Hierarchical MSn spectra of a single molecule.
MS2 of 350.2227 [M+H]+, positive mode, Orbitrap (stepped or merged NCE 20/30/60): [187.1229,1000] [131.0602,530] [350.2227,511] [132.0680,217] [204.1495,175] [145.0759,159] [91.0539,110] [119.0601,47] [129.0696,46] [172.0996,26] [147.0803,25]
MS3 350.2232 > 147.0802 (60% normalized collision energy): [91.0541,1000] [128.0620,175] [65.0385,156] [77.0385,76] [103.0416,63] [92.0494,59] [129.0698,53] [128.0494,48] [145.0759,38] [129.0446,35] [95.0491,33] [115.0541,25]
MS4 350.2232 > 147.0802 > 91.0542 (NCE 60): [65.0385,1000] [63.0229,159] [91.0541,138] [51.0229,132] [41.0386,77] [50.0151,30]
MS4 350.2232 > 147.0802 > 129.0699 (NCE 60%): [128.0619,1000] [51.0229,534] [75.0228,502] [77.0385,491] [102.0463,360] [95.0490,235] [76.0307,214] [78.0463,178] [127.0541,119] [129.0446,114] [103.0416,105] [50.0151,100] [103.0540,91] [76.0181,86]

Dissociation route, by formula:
C22H28N3O+ -(C12H17N3)-> C10H11O+ -(C3H4O)-> C7H7+
C22H28N3O+ -(C12H17N3)-> C10H11O+ -(H2O)-> C10H9+
{"formula": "C22H27N3O", "smiles": "CC(C)CC(NC(=O)CCCc1ccccc1)c1nc2ccccc2[nH]1"}
